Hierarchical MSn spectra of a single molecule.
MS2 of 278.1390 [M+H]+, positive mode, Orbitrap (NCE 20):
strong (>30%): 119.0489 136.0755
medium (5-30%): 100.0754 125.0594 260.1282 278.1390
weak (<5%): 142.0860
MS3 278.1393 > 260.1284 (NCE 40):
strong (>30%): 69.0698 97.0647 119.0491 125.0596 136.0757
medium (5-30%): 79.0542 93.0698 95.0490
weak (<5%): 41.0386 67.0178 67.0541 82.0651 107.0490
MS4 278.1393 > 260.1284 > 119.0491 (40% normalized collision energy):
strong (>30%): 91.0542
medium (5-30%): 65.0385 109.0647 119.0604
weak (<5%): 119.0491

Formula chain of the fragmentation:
C15H20NO4+ -(H2O)-> C15H18NO3+ -(C7H11NO2)-> C8H7O+
formula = C15H19NO4
smiles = Cc1ccc(C(=O)NC2(CC(=O)O)CCOCC2)cc1
